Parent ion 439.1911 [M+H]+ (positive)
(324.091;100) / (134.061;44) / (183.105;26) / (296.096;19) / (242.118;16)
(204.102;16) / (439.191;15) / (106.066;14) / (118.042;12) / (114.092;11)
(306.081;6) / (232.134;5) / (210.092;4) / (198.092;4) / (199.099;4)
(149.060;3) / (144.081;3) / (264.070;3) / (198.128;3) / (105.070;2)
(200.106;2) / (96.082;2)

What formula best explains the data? C21H30N2O6S
Formula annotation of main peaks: 324.091 C15H18NO5S+, 296.096 C14H18NO4S+, 134.061 C8H8NO+
double_bond_equivalents: 8
What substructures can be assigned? ester, amide, sulfone, methoxy, tertiary amine, benzene ring, morpholine
Substance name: methyl 4-{4-[(2,6-dimethylmorpholin-4-yl)methyl]benzamido}-1,1-dioxo-1lambda6-thiane-4-carboxylate
In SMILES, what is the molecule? COC(=O)C1(NC(=O)c2ccc(CN3CC(C)OC(C)C3)cc2)CCS(=O)(=O)CC1
Which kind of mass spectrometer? Bruker timsTOF Pro 2
CE: 40 eV
CCS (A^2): 203.4
